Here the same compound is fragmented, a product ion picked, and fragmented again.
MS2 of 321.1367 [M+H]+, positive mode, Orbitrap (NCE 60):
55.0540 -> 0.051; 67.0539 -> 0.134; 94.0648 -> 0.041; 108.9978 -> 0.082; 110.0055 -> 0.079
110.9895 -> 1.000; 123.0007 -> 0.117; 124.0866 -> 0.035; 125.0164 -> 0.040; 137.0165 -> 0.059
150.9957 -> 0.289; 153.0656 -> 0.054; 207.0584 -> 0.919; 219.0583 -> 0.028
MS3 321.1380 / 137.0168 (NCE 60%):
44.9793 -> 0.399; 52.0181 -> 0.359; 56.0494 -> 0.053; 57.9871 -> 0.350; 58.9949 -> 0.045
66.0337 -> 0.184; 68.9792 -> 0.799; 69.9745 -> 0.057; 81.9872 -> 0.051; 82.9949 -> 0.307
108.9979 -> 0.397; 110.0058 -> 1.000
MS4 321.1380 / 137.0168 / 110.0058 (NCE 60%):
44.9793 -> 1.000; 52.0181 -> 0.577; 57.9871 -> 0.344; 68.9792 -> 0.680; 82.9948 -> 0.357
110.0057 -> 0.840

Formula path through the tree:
C15H21N4O2S+, minus C9H16N2O2 gives C6H5N2S+, minus CHN gives C5H4NS+
formula	C15H20N4O2S
smiles	CC(C)NC(=O)N1CCCC(c2nnc(-c3cccs3)o2)C1
